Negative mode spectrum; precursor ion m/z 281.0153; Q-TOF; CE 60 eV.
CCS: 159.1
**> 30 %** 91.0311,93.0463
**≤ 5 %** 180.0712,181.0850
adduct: [M-H]-
candidate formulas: C12H11ClN2O2S (-1.4 ppm), C20H7Cl (-3.7 ppm), C11H8FN2O4P (+7.1 ppm), C10H4F2N4O4 (+8.9 ppm); 62 CHNOPSFCl formulas within 10 ppm
formula: C12H11ClN2O2S
smiles: Cc1ccc(S(=O)(=O)Nc2cccnc2)c(Cl)c1
